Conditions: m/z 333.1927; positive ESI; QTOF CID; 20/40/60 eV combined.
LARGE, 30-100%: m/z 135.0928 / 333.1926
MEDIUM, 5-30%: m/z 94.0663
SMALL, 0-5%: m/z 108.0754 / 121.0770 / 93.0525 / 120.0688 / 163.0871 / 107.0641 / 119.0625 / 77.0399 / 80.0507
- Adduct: [M+H]+
- What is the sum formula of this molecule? C17H24N4O3
- Assign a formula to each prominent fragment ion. 135.0928 C8H11N2+; 94.0663 C6H8N+
- Proposed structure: CN1C(=O)CC(N(CCC)C(=O)C2CCCc3nn(C)cc32)C1=O
- Common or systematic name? 2-methyl-N-(1-methyl-2,5-dioxopyrrolidin-3-yl)-N-propyl-4,5,6,7-tetrahydro-2H-indazole-4-carboxamide
